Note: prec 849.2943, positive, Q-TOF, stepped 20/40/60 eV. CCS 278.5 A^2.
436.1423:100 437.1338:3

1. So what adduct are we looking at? [2M+Na]+
2. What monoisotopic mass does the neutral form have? 413.1522
3. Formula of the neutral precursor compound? C20H23N5O3S
